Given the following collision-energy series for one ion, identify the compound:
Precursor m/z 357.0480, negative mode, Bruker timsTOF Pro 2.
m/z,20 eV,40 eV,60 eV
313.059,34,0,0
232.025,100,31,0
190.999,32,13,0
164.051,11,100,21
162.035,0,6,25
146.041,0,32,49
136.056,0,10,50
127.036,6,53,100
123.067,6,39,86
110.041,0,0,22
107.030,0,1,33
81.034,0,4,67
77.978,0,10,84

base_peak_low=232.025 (C9H8F2NO2S-); base_peak_high=127.036 (C7H5F2-)
adduct: [M-H]-
formula: C13H12F2N4O4S
smiles: O=C(O)C1Cn2cnnc2CN1S(=O)(=O)Cc1ccc(F)cc1F
